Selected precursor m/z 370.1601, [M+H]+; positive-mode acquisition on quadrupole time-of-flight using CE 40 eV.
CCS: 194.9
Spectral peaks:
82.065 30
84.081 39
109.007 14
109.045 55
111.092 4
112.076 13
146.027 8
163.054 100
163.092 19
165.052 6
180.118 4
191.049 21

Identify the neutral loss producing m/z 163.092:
C6H13N3O3S
What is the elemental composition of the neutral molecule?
C17H24FN3O3S
Q: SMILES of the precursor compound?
NS(=O)(=O)N1CCC(C(=O)NC2CCC(c3ccc(F)cc3)C2)CC1
